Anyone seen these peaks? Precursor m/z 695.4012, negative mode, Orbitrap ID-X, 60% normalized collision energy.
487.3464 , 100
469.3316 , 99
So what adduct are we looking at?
[M+HCOO]-
Mass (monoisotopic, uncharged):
650.4030
What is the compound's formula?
C36H58O10
Major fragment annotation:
469.3316 C30H45O4-
Biosynthetic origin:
Terpenoids / Triterpenoids / Ursane and Taraxastane triterpenoids
Structure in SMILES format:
C1(C)CCC2(C(=O)OC3OC(CO)C(O)C(O)C3O)CCC3(C)C(=CCC4C5(C)CC(O)C(O)C(C)(C)C5CCC43C)C2C1(C)O
What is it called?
Rosamultin
